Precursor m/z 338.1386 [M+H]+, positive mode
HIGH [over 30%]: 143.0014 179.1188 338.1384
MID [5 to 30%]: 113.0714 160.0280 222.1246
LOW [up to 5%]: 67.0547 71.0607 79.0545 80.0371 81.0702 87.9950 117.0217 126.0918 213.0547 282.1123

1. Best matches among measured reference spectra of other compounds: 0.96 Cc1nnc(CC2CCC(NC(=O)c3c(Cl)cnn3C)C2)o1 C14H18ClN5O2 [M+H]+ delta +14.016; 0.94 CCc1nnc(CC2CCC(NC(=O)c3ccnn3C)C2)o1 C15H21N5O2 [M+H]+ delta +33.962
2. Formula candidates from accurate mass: C15H20ClN5O2 (+2.3 ppm), C13H24FN3O2S2 (+5.7 ppm), C18H16FN5O (-7.6 ppm); 56 CHNOPSFCl formulas within 10 ppm
3. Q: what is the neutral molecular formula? C15H20ClN5O2
4. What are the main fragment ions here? 222.1246 C11H16N3O2+, 160.0280 C5H7ClN3O+, 143.0014 C5H4ClN2O+, 113.0714 C5H9N2O+
5. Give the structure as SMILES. CCc1nnc(CC2CCC(NC(=O)c3c(Cl)cnn3C)C2)o1
6. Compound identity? 4-chloro-N-[(1S,3R)-3-[(5-ethyl-1,3,4-oxadiazol-2-yl)methyl]cyclopentyl]-1-methyl-1H-pyrazole-5-carboxamide
7. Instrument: Bruker timsTOF Pro 2
8. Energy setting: stepped 20/40/60 eV
9. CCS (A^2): 179.2
